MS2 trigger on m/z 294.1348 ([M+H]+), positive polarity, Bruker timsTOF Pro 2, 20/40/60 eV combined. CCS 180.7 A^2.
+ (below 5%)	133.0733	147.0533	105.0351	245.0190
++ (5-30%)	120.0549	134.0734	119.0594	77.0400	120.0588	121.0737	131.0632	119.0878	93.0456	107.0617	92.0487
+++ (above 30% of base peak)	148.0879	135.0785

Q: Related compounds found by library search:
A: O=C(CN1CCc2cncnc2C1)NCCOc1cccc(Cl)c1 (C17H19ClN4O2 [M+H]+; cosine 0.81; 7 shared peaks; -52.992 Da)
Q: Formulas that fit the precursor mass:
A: C16H15N5O (-0.5 ppm), C8H17ClFN9 (-1.4 ppm), C10H20ClF4N3 (-2.3 ppm); 22 CHNOPSFCl formulas within 10 ppm
Q: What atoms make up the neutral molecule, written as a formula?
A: C16H15N5O
Q: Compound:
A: 2-phenyl-5-({5H,6H,7H,8H-pyrido[3,4-d]pyrimidin-7-yl}methyl)-1,3,4-oxadiazole
Q: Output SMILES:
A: c1ccc(-c2nnc(CN3CCc4cncnc4C3)o2)cc1
